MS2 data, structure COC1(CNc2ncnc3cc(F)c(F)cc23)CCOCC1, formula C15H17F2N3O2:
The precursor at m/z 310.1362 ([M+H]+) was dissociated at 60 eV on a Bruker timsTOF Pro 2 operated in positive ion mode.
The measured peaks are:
LARGE, above 30% of base peak:
165.0263,166.0302,167.0417,182.0531,194.0535
MEDIUM, 5-30%:
77.0399,139.0234,193.0547
